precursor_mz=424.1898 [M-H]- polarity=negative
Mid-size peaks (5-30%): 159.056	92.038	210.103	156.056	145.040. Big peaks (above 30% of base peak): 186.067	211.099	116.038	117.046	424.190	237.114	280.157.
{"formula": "C24H23N7O", "precursor_ion": "C24H22N7O-", "groups": "amide, benzene ring, pyridine, piperazine, imidazole, pyrimidine", "smiles": "O=C(c1ccc2nc[nH]c2c1)N1CCN(c2nc(-c3ccccn3)nc3c2CCC3)CC1", "instrument": "Orbitrap ID-X", "collision_energy": "NCE 60"}
